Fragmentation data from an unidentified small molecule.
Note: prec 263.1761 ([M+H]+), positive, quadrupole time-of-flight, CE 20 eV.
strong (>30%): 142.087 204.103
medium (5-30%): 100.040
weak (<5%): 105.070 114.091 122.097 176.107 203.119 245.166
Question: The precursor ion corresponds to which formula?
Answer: C15H23N2O2+
Question: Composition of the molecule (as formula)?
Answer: C15H22N2O2
Question: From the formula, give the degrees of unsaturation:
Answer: 6
Question: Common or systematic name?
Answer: N'-(2,6-dimethylphenyl)-N-propylbutanediamide
Question: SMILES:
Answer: CCCNC(=O)CCC(=O)Nc1c(C)cccc1C
